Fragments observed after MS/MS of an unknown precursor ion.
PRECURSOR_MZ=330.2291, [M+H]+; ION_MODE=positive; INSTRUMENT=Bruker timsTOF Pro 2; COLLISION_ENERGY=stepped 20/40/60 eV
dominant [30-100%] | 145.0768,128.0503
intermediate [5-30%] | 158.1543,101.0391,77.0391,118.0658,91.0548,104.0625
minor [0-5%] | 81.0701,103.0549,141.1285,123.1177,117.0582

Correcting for [M+H]+, the parent compound comes out at 330.2291 - 1.0073 = 329.2218 Da.
Mass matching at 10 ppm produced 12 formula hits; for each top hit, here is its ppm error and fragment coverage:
C18H27N5O +0.8 ppm, 100%
C15H28FN5O2 -2.7 ppm, 20%
C16H32N3O2P -4.2 ppm, 20%
C18H32FNOS +9.0 ppm, 19%
C15H31N5OS -9.4 ppm, 19%
We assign C18H27N5O, which fits the MS/MS peaks best (+0.8 ppm; RDBE = 8).
What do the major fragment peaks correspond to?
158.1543 C9H20NO+, loss of C9H8N4
141.1285 C9H17O+, loss of C9H11N5
118.0658 C8H8N+, loss of C10H20N4O
104.0625 C8H8+, loss of C10H20N5O
103.0549 C8H7+, loss of C10H21N5O
101.0391 C8H5+, loss of C10H23N5O
91.0548 C7H7+, loss of C11H21N5O; benzyl/tropylium
81.0701 C6H9+, loss of C12H19N5O
77.0391 C6H5+, loss of C12H23N5O; phenyl
Candidate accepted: CC(NCC1CCCOC1C(C)C)c1ccc(-n2cnnn2)cc1, C18H27N5O.
